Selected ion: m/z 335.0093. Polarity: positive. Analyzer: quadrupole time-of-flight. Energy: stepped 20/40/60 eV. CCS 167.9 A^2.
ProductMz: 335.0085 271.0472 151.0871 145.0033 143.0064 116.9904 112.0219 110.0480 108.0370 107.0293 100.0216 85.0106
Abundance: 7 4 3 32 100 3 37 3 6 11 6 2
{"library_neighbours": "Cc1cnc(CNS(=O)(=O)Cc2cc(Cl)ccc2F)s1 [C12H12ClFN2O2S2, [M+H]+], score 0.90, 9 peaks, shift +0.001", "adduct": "[M+H]+", "neutral_mass": "334.0013", "formula": "C12H12ClFN2O2S2", "fragments": "143.0064 C7H5ClF+; 112.0219 C5H6NS+; 108.0370 C7H5F+; 107.0293 C7H4F+; 100.0216 C4H6NS+", "smiles": "Cc1cnc(CNS(=O)(=O)Cc2ccc(F)c(Cl)c2)s1"}
